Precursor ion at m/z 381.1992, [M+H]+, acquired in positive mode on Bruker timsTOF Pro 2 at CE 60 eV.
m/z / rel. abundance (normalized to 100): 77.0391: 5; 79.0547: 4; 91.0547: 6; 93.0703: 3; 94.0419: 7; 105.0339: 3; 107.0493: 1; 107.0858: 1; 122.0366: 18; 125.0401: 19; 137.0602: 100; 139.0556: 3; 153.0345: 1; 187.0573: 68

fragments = 187.0573 C9H9F2O2+, 137.0602 C8H9O2+, 125.0401 C7H6FO+, 122.0366 C7H6O2+, 94.0419 C6H6O+
diagnostic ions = 91.0547 = benzyl/tropylium, 77.0391 = phenyl
formula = C20H26F2N2O3
smiles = COc1ccc(CNC(=O)N2CC3(CC=CC3)C2C(C)C)cc1OC(F)F
name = N-{[3-(difluoromethoxy)-4-methoxyphenyl]methyl}-1-(propan-2-yl)-2-azaspiro[3.4]oct-6-ene-2-carboxamide
